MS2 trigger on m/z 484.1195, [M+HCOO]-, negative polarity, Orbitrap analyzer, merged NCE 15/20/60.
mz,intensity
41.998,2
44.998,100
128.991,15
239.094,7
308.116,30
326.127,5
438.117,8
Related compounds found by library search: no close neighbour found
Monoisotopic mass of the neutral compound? 439.1211
Molecular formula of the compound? C22H19ClFN5O2
Q: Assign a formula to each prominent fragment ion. 308.116 C16H14N5O2-, 239.094 C13H11N4O-, 128.991 C6H3ClF-
Can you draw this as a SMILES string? Cc1cccc(Cn2cnc3c(cnn3CCNC(=O)c3c(F)cccc3Cl)c2=O)c1
